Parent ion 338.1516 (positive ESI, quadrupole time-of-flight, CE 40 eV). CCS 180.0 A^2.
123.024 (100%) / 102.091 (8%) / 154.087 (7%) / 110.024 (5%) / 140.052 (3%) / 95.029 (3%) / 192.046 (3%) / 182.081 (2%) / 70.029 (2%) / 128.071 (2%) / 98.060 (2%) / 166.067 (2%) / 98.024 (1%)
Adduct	[M+H]+
Candidate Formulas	C16H20FN3O4 (+1.6 ppm), C14H25F2N3S2 (-4.4 ppm), C16H23N3O3S (-5.0 ppm); 48 CHNOPSFCl formulas within 10 ppm
Formula	C16H20FN3O4
Fragments	123.024 C7H4FO+; 110.024 C5H4NO2+; 102.091 C5H12NO+
Rdbe	8
Smiles	CCOC1CN(C(=O)C(CC(N)=O)NC(=O)c2ccccc2F)C1
